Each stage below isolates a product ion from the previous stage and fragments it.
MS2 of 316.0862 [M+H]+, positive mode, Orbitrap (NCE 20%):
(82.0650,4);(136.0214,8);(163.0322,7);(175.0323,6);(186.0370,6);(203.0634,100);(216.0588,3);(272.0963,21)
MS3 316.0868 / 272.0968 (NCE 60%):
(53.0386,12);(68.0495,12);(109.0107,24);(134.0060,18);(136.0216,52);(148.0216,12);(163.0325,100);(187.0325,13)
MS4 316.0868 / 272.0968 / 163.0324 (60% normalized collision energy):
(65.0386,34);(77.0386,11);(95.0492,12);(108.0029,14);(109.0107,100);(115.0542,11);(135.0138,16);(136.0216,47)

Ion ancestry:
C14H14N5O2S+, minus CO2 gives C13H14N5S+, minus C5H7N3 gives C8H7N2S+
Formula	C14H13N5O2S
Smiles	c12ccccc1nc(N1CCC(n3cc(C(=O)O)nn3)C1)s2
